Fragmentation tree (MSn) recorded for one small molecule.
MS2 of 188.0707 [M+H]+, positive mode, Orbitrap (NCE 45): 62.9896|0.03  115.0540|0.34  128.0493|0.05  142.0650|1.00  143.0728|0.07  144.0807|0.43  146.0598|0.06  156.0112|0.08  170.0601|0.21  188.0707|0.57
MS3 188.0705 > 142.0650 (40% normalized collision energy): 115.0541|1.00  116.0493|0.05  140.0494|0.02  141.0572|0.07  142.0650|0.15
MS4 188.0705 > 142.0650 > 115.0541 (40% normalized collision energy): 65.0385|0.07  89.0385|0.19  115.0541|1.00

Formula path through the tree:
C11H10NO2+ -(CH2O2)-> C10H8N+ -(CHN)-> C9H7+
Which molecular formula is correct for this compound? C11H9NO2
Tentative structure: Cc1nc2ccccc2cc1C(=O)O
